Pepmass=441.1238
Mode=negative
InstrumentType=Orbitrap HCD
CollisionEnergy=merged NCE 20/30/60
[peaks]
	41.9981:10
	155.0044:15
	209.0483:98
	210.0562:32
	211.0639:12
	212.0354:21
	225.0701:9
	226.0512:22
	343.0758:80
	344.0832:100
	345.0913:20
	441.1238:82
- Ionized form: [M-H]-
- What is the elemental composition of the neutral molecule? C21H22N4O5S
- Resolved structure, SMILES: Cc1nc(COc2ccc(C(=O)Nc3ccc(S(=O)(=O)N(C)C4CC4)cc3)cc2)no1
